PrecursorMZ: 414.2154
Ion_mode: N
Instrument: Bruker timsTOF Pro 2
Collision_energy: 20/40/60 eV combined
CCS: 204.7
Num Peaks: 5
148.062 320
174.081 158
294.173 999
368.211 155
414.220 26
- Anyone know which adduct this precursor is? [M+HCOO]-
- Ion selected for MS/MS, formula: C21H28N5O4-
- What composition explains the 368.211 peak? C20H26N5O2-
- What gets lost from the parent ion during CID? CH2O2 (formic acid from the adduct) to 368.211
- Give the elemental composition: C20H27N5O2
- Which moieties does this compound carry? alcohol, benzene ring, imidazole, pyrimidine
- Structural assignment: CCC(Cc1ccc(C)cc1)N(C)c1ncnc2c1ncn2C(CO)CO
